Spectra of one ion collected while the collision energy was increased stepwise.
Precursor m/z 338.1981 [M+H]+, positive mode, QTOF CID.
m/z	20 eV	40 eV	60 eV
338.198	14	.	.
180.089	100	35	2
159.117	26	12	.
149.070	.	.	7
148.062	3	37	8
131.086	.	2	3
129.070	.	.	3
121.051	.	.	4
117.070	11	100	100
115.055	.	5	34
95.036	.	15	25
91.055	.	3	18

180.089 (C7H10N5O+) is most intense at low collision energy but is overtaken by 117.070 (C9H9+) at high collision energy.
fragments	180.089 C7H10N5O+, 159.117 C12H15+, 148.062 C6H6N5+, 117.070 C9H9+, 115.055 C9H7+, 91.055 C7H7+
formula	C19H23N5O
smiles	COCc1cc(NC2c3ccccc3CCCC2C)n2ncnc2n1
